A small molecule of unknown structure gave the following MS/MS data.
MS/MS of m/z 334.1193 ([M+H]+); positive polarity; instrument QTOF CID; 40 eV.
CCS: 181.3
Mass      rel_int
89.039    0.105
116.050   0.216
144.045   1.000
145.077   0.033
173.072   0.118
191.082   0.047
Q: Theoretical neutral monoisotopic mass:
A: 333.1113
Q: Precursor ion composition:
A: C19H16N3O3+
Q: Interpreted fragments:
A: 191.082 C10H11N2O2+; 173.072 C10H9N2O+; 145.077 C9H9N2+; 144.045 C9H6NO+; 116.050 C8H6N+
Q: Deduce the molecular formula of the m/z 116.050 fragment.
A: C8H6N+
Q: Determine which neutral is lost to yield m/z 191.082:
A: C9H5NO
Q: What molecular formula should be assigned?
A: C19H15N3O3
Q: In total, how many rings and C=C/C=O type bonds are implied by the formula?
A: 14
Q: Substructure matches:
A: ester; benzene ring; pyridine; indole; pyrimidine
Q: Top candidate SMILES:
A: Cc1cccc2nc(COC(=O)c3cc4ccccc4[nH]3)cc(=O)n12
